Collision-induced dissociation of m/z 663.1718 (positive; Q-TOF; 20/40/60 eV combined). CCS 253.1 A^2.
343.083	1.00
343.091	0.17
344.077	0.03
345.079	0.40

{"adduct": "[2M+Na]+", "formula": "C16H17ClN2O3"}
